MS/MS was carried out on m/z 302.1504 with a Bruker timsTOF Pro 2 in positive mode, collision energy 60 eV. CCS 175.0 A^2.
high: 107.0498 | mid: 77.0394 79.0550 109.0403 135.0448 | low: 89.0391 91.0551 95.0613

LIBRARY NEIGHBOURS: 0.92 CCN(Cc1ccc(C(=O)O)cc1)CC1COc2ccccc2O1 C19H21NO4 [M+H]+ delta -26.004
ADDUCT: [M+H]+
NEUTRAL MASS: 301.1426
FORMULA: C16H19N3O3
DIAGNOSTIC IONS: 77.0394 = phenyl
GROUPS: carboxylic acid, amide, benzene ring, pyrazole
NAME: 4-{[1-(1-ethyl-3-methyl-1H-pyrazol-5-yl)-N-methylformamido]methyl}benzoic acid
SMILES: CCn1nc(C)cc1C(=O)N(C)Cc1ccc(C(=O)O)cc1
